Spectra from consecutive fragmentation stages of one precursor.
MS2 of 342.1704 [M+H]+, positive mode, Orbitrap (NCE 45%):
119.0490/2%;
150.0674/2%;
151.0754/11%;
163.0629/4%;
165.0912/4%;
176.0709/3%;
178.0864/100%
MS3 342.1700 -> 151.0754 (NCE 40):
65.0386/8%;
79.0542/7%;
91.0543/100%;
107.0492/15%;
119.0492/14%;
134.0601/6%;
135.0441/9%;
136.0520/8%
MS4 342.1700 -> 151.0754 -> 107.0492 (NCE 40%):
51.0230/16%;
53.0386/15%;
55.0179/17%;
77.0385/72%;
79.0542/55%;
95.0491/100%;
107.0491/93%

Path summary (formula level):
C20H24NO4+ -(C11H13NO2)-> C9H11O2+ -(C2H4O)-> C7H7O+
Formula	C20H23NO4
Smiles	COc1cc2c(cc1O)CCN1Cc3c(ccc(OC)c3OC)CC21
Name	(+)-Corypalmine
